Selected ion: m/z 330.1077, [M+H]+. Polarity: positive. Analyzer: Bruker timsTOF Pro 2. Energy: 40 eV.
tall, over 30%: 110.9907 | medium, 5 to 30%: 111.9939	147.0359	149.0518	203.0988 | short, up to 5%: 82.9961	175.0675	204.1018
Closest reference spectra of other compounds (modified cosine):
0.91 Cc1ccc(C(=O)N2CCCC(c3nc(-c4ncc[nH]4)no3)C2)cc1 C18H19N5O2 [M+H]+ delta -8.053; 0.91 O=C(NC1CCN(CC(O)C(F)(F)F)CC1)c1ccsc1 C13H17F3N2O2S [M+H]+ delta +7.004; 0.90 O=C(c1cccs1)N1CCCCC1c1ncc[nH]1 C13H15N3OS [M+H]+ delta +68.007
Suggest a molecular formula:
C17H16FN3OS
Identify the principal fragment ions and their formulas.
203.0988 C12H12FN2+; 175.0675 C10H8FN2+; 149.0518 C8H6FN2+; 147.0359 C8H4FN2+; 110.9907 C5H3OS+
Connectivity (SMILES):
N#Cc1ccc(N2CCC(NC(=O)c3ccsc3)CC2)c(F)c1
Name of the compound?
N-[1-(4-cyano-2-fluorophenyl)piperidin-4-yl]thiophene-3-carboxamide
